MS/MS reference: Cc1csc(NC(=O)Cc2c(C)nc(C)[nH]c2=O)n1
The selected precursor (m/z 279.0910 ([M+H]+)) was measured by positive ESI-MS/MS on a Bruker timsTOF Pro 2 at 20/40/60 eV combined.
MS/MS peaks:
dominant [> 30 %]: m/z 137.072 [C7H9N2O+]; 115.033 [C4H7N2S+]
intermediate [5–30 %]: m/z 279.091 [C12H15N4O2S+]; 165.067 [C8H9N2O2+]; 117.029; 96.045
minor [≤ 5 %]: m/z 88.022; 80.050; 73.011
Collision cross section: 161.4
